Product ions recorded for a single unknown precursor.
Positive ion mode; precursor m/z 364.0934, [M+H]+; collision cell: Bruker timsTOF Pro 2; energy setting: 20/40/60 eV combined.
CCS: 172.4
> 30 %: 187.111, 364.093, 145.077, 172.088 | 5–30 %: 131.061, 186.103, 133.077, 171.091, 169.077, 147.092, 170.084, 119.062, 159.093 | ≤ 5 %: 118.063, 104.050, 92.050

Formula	C17H15F2N3O2S
Smiles	Cc1cc(C)n(-c2ccccc2NS(=O)(=O)c2c(F)cccc2F)n1
